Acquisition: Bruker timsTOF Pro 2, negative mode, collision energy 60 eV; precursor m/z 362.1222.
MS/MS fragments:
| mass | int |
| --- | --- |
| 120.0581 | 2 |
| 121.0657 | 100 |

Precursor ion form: [M+HCOO]-. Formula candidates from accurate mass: C15H18F3NO3 (+0.4 ppm), C13H15N7O3 (+1.1 ppm), C9H21ClFN5O4 (-8.2 ppm); 44 CHNOPSFCl formulas within 10 ppm. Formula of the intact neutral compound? C15H18F3NO3. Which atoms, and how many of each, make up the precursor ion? C16H19F3NO5-. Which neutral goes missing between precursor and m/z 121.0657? C8H10F3NO4. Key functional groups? amide, alcohol, benzene ring, pyrrolidine, trifluoromethyl. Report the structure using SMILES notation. Cc1cccc(C)c1OCC(=O)N1CCC(O)(C(F)(F)F)C1. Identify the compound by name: 2-(2,6-dimethylphenoxy)-1-[3-hydroxy-3-(trifluoromethyl)pyrrolidin-1-yl]ethan-1-one.
